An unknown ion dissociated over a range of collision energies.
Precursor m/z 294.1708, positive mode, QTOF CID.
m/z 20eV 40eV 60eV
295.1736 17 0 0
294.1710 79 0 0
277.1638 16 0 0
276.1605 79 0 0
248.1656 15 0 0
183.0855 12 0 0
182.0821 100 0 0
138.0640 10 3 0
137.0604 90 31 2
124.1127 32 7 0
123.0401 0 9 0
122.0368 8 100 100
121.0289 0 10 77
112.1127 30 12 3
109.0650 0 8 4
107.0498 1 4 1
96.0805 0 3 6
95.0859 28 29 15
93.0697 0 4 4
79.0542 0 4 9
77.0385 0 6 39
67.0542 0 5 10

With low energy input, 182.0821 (C9H12NO3+) is the prominent product ion; with high energy input, 122.0368 (C7H6O2+) is.
adduct	[M+H]+
fragments	276.1605 C16H22NO3+, 248.1656 C15H22NO2+, 182.0821 C9H12NO3+, 137.0604 C8H9O2+, 124.1127 C8H14N+, 122.0368 C7H6O2+, 121.0289 C7H5O2+, 112.1127 C7H14N+
formula	C16H23NO4
smiles	COc1ccccc1OCC(=O)NC1CCCC1(C)CO
